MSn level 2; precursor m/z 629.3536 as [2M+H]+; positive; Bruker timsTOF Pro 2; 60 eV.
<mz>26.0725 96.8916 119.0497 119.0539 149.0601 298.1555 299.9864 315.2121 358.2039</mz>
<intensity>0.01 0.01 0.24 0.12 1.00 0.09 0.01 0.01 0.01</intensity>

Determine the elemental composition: C17H22N4O2
Write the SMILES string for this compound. CCn1cnc2c1CCN(C(=O)c1cc(CN)ccc1OC)C2
So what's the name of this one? 1-(3-{1-ethyl-1H,4H,5H,6H,7H-imidazo[4,5-c]pyridine-5-carbonyl}-4-methoxyphenyl)methanamine
